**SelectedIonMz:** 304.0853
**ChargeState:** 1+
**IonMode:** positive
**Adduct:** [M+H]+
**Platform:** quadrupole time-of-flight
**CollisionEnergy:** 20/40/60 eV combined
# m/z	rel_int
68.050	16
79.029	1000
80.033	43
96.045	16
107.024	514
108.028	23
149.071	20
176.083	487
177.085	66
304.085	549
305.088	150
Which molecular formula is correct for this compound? C15H14ClN3O2. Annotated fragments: 176.083 C9H10N3O+, 107.024 C5H3N2O+, 79.029 C4H3N2+. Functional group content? amide; benzene ring; pyrrolidine; aryl chloride. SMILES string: c1ccc(OC2CCN(C(=O)c3cnccn3)C2)cc1Cl.
